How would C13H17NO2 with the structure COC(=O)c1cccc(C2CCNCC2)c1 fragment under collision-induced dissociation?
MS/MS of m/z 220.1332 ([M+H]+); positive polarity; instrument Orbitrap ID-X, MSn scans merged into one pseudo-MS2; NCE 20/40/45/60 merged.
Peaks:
# major, over 30%
220.1332 [C13H18NO2+]
# moderate, 5 to 30%
56.0493 [C3H6N+] 84.0805 [C5H10N+] 188.1069 [C12H14NO+]
# minor, up to 5%
55.0540 [C4H7+] 91.0541 [C7H7+] 117.0697 [C9H9+]
